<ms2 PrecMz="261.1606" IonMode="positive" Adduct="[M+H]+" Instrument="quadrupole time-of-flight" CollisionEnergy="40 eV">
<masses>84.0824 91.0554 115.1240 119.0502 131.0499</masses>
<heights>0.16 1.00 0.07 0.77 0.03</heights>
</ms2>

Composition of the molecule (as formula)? C15H20N2O2. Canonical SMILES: CNCC1CCN(C(=O)C2COc3ccccc32)C1.
